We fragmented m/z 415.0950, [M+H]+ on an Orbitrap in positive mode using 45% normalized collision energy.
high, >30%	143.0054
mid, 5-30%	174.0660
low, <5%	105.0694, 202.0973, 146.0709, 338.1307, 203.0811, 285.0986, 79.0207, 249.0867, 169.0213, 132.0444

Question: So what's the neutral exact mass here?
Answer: 414.0895
Question: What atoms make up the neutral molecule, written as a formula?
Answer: C20H16ClFN4O3
Question: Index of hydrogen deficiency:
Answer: 14
Question: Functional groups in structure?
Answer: benzene ring, aryl fluoride, aryl chloride
Question: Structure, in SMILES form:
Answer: CCOc1ccc(-n2ccn3c(=O)n(Cc4c(F)cccc4Cl)nc3c2=O)cc1
